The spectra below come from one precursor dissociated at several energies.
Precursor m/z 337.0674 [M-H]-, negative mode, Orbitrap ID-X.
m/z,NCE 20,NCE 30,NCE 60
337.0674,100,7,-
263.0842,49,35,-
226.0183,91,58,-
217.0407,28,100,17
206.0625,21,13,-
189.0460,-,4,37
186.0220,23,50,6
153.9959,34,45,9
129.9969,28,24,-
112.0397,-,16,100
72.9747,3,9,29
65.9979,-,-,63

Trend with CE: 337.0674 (C15H14FN2O4S-) dominant early, 112.0397 (C5H6NO2-) dominant late.
FORMULA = C15H15FN2O4S
SMILES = CCOC(=O)C=C1SCC(=O)N1CC(=O)Nc1cccc(F)c1
